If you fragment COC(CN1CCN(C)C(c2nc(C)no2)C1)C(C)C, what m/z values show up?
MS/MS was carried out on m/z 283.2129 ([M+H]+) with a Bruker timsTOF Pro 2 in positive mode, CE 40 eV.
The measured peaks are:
m/z	Rel. Int.
83.0609	6
97.0768	28
98.0844	100
111.0926	8
124.1003	26
167.1552	9
184.1583	4
199.1815	14
CCS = 164.6
